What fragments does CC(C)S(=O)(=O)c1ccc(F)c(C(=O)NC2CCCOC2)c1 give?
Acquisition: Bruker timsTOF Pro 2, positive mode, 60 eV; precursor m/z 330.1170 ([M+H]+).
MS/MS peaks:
DOMINANT (above 30% of base peak): m/z 122.017, 94.022
INTERMEDIATE (5-30%): m/z 205.091, 186.987
MINOR (below 5%): m/z 165.997, 139.044, 135.049, 121.033
CCS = 178.4
